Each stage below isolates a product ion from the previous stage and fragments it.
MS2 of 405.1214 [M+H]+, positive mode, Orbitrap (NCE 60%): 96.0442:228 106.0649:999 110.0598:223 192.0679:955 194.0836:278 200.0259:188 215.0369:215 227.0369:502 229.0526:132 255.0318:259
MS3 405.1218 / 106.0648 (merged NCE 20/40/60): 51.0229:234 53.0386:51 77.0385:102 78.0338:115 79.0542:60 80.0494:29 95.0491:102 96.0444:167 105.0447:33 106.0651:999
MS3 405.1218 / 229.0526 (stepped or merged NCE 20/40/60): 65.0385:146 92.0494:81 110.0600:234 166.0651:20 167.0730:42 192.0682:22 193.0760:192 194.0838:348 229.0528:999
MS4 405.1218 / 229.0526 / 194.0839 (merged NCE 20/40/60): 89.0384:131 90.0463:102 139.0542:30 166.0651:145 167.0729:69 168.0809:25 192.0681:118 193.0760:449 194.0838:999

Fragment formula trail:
C21H18ClN6O+, minus C14H10ClN5O gives C7H8N+
{"formula": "C21H17ClN6O", "smiles": "c1ncccc1C(C)NC(=O)c1nnn(-c2ccccc2Cl)c1-c1ccccn1"}
